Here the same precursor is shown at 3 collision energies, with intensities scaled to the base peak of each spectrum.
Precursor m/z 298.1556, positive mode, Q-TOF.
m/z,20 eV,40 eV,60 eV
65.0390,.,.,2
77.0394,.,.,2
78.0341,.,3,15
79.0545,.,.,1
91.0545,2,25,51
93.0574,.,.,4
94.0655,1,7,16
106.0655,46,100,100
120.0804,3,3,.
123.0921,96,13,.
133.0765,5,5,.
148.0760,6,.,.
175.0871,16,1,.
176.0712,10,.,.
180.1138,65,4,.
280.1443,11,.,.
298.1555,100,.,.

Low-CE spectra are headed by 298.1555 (C17H20N3O2+); high-CE spectra are headed by 106.0655 (C7H8N+).
What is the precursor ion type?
[M+H]+
Main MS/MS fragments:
280.1443 C17H18N3O+, 180.1138 C9H14N3O+, 175.0871 C10H11N2O+, 123.0921 C7H11N2+, 106.0655 C7H8N+, 94.0655 C6H8N+, 91.0545 C7H7+, 78.0341 C5H4N+
MolecularFormula:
C17H19N3O2
Annotated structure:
O=C(CNC(=O)Cc1ccccc1)NCCc1ccccn1
What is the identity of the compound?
2-(2-phenylacetamido)-N-[2-(pyridin-2-yl)ethyl]acetamide
